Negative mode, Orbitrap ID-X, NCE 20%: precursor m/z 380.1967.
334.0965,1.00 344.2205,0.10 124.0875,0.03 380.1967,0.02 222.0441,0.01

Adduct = [M+Cl]-
Formula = C17H27N7O
Fragments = 344.2205 C17H26N7O-
Neutral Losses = ClH (hydrogen chloride) to 344.2205
Smiles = CCCn1nccc1NC(=O)NC1CCCN(c2cc(C)nn2C)C1
